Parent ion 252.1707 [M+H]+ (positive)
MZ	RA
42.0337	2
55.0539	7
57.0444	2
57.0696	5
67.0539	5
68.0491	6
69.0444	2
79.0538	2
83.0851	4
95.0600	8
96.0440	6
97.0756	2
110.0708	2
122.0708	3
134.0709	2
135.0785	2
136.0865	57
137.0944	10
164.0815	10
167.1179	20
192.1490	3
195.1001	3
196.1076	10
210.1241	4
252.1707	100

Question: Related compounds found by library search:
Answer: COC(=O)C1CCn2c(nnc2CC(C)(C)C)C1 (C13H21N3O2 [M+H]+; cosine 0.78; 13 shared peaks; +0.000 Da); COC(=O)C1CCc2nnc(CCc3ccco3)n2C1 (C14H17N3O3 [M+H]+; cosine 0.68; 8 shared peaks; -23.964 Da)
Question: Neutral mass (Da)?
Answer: 251.1634
Question: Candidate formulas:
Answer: C13H21N3O2 (+0.2 ppm), C8H22ClN7 (+3.6 ppm), C10H22FN3O3 (-4.4 ppm)
Question: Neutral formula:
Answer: C13H21N3O2
Question: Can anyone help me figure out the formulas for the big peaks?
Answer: 210.1241 C10H16N3O2+, 196.1076 C9H14N3O2+, 164.0815 C8H10N3O+, 137.0944 C7H11N3+, 136.0865 C7H10N3+, 67.0539 C5H7+, 57.0696 C4H9+, 55.0539 C4H7+
Question: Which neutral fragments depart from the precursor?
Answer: C4H8 (butene) to 196.1076
Question: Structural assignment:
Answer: COC(=O)C1CCc2nnc(CC(C)(C)C)n2C1
Question: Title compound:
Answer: methyl 3-(2,2-dimethylpropyl)-5H,6H,7H,8H-[1,2,4]triazolo[4,3-a]pyridine-6-carboxylate
Question: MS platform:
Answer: Orbitrap ID-X
Question: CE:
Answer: stepped or merged NCE 20/60
